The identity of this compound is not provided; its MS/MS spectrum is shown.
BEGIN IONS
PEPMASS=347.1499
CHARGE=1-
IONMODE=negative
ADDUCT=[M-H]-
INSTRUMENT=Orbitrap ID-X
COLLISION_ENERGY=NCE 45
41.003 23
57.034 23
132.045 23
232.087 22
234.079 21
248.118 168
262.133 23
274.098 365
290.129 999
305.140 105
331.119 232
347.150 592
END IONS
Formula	C20H20N4O2
Smiles	CCc1c(-c2ccc(C(=O)NC)nc2)cnc(N)c1-c1ccc(O)cc1
